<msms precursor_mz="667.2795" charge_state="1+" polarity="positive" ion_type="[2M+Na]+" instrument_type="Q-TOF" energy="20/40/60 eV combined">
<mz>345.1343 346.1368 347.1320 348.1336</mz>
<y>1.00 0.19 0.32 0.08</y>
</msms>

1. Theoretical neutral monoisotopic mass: 322.1448
2. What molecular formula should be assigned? C17H23ClN2O2
